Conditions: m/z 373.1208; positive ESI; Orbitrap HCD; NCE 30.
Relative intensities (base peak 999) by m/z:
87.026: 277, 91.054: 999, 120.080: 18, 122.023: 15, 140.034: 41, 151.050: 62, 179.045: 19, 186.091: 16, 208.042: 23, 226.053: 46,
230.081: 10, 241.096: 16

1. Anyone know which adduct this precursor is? [M+H]+
2. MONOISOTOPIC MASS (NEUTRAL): 372.1144
3. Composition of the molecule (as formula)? C19H20N2O4S
4. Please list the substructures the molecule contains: ester, amide, thioether, benzene ring, pyridine
5. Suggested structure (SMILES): c1cccc(COC(=O)CNC(=O)c2cccnc2OC2CCSC2)c1
